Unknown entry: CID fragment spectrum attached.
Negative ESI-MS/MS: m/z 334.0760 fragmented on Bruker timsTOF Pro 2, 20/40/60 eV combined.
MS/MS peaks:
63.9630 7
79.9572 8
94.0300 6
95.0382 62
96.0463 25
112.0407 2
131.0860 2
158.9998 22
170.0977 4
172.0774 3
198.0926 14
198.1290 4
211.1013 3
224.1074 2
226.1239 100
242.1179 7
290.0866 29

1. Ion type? [M-H]-
2. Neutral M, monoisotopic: 335.0827
3. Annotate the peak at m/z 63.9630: O2S-
4. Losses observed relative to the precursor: CO2 (carbon dioxide) to 290.0866
5. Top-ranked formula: C16H17NO5S
6. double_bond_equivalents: 9
7. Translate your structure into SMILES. c1(C2(NS(=O)(=O)c3cc(C)c(C(=O)O)o3)CC2)ccccc1C
